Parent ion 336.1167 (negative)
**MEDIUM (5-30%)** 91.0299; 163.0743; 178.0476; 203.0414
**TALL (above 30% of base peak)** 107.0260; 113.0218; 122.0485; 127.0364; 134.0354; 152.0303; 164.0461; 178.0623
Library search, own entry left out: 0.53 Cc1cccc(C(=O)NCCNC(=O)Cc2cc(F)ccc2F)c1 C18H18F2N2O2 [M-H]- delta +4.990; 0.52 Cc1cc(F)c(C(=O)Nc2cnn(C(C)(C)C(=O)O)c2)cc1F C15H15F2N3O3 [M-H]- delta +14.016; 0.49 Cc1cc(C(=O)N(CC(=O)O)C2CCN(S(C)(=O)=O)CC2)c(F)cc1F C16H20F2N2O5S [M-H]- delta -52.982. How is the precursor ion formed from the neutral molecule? [M-H]-. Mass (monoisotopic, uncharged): 337.1238. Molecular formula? C16H17F2N3O3. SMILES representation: COCc1nc(O)cc(N2CCOC(c3ccc(F)c(F)c3)C2)n1. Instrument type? Bruker timsTOF Pro 2. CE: 60 eV. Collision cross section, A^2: 181.2.
